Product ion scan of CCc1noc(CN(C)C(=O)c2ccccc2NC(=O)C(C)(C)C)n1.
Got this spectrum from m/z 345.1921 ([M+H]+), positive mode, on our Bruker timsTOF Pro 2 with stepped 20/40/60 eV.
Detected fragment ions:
204.1026 100 C12H14NO2+
133.1024 25
141.1032 23
196.1082 17
142.0985 13 C6H12N3O+
109.0765 13
186.1031 11 C11H12N3+
77.0407 8 C6H5+
99.0562 6 C4H7N2O+
164.0832 5
92.0500 4 C6H6N+
145.0891 4 C10H11N+
150.0668 4 C7H8N3O+
107.0604 3
160.1121 3 C11H14N+
95.0608 2 C5H7N2+
105.0719 2
131.0831 2
182.0927 2
